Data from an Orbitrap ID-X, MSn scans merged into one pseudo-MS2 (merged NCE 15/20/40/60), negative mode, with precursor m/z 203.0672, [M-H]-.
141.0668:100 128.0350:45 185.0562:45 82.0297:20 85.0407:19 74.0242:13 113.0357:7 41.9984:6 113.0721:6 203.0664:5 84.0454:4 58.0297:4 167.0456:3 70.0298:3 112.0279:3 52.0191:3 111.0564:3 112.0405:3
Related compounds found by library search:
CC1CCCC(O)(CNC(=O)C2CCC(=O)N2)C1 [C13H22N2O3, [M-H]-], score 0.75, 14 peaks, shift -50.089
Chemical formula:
C7H12N2O5
Neutral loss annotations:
H2O (water) to 185.0562; C2H5NO2 (glycine) to 128.0350; C5H7NO3 (pyroglutamic acid) to 74.0242
Structural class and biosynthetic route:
Amino acids and Peptides / Small peptides
Report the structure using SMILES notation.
NC(CCC(=O)NCC(=O)O)C(=O)O
Identify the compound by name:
gamma-Glu-Gly
Natural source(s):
Dietes robinsoniana, Dietes iridioides and others
